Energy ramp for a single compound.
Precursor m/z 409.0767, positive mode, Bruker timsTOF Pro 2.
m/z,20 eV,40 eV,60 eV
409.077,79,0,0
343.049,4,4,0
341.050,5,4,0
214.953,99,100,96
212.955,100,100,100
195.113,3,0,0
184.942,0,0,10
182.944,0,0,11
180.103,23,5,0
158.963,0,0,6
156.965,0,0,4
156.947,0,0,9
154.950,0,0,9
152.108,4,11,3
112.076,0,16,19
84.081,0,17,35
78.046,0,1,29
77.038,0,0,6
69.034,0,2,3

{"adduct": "[M+H]+", "fragments": "212.955 C8H6BrO2+, 182.944 C7H4BrO+, 180.103 C10H14NO2+, 152.108 C9H14NO+, 112.076 C6H10NO+, 84.081 C5H10N+, 78.046 C6H6+", "formula": "C18H21BrN2O4", "smiles": "O=C(NCc1cc(Br)c2c(c1)OCO2)C1CCCN(C(=O)C2CC2)C1"}
